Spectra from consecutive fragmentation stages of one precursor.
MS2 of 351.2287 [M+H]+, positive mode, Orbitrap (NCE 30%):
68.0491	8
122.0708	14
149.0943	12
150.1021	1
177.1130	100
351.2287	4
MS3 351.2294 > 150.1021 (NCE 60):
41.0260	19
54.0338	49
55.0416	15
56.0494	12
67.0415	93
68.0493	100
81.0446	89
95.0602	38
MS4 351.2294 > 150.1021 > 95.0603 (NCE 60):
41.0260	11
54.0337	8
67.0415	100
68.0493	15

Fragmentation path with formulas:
C20H27N6+ -(C12H15N3)-> C8H12N3+ -(C3H5N)-> C5H7N2+
FORMULA: C20H26N6
SMILES: CC(C)(C)c1nc2ccccc2n1C1CN(Cc2nnc3n2CCC3)C1
NAME: 2-tert-butyl-1-[1-({5H,6H,7H-pyrrolo[2,1-c][1,2,4]triazol-3-yl}methyl)azetidin-3-yl]-1H-1,3-benzodiazole
